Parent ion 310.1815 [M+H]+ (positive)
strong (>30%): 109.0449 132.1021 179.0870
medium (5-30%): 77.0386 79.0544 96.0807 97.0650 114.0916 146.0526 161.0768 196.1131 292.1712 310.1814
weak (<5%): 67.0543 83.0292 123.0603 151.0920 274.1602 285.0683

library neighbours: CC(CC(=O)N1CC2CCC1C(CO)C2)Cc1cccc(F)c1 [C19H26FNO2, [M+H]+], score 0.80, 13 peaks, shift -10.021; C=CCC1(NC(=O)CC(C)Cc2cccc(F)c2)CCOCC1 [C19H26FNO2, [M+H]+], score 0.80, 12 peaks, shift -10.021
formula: C17H24FNO3
precursor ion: C17H25FNO3+
fragments: 196.1131 C11H15FNO+; 179.0870 C11H12FO+; 132.1021 C6H14NO2+; 109.0449 C7H6F+; 79.0544 C6H7+
smiles: CC(CC(=O)NC1CC(CO)(CO)C1)Cc1cccc(F)c1
instrument: Bruker timsTOF Pro 2
collision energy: 20/40/60 eV combined
ccs: 170.7
